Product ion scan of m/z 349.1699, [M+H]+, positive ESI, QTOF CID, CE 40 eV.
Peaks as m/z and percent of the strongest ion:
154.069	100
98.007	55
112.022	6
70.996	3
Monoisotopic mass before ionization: 348.1620. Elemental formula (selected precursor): C17H25N4O2S+. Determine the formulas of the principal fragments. 154.069 C8H12NS+; 98.007 C4H4NS+. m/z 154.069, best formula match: C8H12NS+. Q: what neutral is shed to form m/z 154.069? C9H13N3O2. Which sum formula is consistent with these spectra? C17H24N4O2S. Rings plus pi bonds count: 8. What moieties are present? amide; tertiary amine; piperazine; thiazole. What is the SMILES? Cc1cc(C(=O)N2CCN(Cc3csc(C(C)(C)C)n3)CC2)on1. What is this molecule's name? 1-[(2-tert-butyl-1,3-thiazol-4-yl)methyl]-4-(3-methyl-1,2-oxazole-5-carbonyl)piperazine.
